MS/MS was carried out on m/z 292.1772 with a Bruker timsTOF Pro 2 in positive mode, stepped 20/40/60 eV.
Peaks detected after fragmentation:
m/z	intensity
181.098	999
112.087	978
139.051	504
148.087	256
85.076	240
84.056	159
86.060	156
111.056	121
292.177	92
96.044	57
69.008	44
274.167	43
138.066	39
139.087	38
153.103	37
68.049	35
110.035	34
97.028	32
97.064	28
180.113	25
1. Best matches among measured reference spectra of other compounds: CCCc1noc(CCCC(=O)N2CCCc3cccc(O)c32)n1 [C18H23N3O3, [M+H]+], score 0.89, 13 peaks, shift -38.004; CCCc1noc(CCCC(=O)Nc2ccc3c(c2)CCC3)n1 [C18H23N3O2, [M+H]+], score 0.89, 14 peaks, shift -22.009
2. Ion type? [M+H]+
3. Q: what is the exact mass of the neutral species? 291.1695
4. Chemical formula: C14H21N5O2
5. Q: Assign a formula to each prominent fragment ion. 181.098 C9H13N2O2+, 139.051 C6H7N2O2+, 112.087 C5H10N3+
6. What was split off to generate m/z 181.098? C5H9N3
7. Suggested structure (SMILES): CCCc1noc(CCCC(=O)Nc2cc(CC)n[nH]2)n1
